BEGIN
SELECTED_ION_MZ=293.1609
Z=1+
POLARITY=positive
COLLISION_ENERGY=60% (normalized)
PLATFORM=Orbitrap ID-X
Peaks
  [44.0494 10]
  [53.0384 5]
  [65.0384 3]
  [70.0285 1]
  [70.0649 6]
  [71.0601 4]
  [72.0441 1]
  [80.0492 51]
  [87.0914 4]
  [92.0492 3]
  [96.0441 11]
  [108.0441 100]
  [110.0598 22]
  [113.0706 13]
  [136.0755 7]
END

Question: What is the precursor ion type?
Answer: [M+H]+
Question: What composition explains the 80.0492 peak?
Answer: C5H6N+
Question: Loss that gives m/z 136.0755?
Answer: C6H11N3O2
Question: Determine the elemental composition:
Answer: C14H20N4O3
Question: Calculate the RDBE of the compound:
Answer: 7
Question: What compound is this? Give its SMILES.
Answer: CCOc1ncccc1CNC(=O)N1CCNC(=O)C1C
